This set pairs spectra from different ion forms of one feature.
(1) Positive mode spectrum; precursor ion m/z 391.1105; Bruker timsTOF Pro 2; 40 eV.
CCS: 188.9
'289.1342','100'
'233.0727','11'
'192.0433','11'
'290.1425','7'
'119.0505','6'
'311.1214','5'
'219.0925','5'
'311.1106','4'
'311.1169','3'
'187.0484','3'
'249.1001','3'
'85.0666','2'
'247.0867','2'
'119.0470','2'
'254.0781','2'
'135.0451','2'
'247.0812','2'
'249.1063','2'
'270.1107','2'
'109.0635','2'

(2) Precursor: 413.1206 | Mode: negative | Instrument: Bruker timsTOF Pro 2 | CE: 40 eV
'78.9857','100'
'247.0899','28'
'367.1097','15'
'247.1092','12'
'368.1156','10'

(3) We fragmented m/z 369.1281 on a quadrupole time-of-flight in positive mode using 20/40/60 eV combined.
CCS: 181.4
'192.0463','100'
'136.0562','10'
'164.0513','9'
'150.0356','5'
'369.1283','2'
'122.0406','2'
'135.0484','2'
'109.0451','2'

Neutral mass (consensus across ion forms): 368.1213 from 391.1105 as [M+Na]+, 368.1224 from 413.1206 as [M+HCOO]-, 368.1208 from 369.1281 as [M+H]+
1. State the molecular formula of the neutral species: C17H21FN2O4S
2. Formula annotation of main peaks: from the [M+HCOO]- precursor, 367.1097 C17H20FN2O4S-, 247.0899 C13H12FN2O2-, 78.9857 CH3O2S-
3. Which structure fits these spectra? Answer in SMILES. CC(CS(C)(=O)=O)N(C(=O)c1cc2c(cc1F)NC(=O)CC2)C1CC1
